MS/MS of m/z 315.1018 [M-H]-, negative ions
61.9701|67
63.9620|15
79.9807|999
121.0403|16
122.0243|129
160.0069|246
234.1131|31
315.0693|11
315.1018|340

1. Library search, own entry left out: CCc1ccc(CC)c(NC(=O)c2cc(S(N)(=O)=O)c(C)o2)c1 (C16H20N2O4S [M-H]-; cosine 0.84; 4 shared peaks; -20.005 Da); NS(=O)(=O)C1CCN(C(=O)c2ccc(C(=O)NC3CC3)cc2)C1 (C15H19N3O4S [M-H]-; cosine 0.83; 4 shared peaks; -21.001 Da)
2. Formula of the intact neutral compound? C13H20N2O5S
3. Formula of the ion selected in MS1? C13H19N2O5S-
4. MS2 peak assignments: 234.1131 C13H16NO3-; 160.0069 C5H6NO3S-; 122.0243 C6H4NO2-; 79.9807 H2NO2S-; 61.9701 NOS-
5. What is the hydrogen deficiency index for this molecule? 5
6. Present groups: amide, sulfonamide, furan
7. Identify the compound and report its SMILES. CCC1(NC(=O)c2cc(S(N)(=O)=O)c(C)o2)CCOCC1
8. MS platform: Orbitrap ID-X
9. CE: 30% (normalized)
